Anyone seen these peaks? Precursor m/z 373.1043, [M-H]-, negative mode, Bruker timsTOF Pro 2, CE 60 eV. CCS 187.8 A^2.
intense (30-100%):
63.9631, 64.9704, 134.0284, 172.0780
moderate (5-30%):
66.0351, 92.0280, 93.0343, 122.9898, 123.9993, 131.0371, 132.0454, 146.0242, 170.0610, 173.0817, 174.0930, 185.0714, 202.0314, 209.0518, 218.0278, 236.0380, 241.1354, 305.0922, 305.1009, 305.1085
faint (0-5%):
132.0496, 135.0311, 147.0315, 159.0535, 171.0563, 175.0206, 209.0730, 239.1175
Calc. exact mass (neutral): 374.1112
What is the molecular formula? C16H20F2N2O4S
Fragmentation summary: 134.0284 C4H8NO2S-, 64.9704 HO2S-, 63.9631 O2S-
Which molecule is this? N-(cyclopropylmethyl)-3-[(3S)-3-(difluoromethoxy)pyrrolidine-1-carbonyl]benzene-1-sulfonamide
Inferred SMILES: O=C(c1cccc(S(=O)(=O)NCC2CC2)c1)N1CCC(OC(F)F)C1
